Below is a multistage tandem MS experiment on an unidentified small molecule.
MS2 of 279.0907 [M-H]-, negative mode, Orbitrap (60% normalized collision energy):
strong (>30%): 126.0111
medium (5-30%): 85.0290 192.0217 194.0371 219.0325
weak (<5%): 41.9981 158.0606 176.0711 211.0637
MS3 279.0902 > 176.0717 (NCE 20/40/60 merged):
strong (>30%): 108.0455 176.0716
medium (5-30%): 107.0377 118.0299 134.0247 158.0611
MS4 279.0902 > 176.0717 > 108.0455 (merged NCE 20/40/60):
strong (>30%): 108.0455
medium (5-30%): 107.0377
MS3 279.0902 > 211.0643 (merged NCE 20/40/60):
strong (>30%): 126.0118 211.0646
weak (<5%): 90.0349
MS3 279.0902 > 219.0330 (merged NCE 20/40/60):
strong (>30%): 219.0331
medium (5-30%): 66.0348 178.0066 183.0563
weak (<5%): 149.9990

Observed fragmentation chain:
C14H16ClN2O2- -(C4H4O)-> C10H12ClN2O-
C14H16ClN2O2- -(C3H8O)-> C11H8ClN2O-
Based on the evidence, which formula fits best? C14H17ClN2O2
SMILES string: CC(C)NC(=O)c1ccc(Cl)cc1NC(=O)C1CC1
